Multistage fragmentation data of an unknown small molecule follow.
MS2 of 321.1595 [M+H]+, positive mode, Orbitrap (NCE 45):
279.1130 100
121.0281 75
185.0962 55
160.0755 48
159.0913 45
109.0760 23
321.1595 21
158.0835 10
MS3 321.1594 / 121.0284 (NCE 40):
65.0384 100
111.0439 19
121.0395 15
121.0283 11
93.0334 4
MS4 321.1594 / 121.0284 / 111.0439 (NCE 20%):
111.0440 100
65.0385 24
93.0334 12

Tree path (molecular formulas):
C20H21N2O2+, minus C13H16N2 gives C7H5O2+
{"formula": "C20H20N2O2", "smiles": "Cc1ccc2c(NC(=O)c3ccc(OC(C)C)cc3)cccc2n1"}
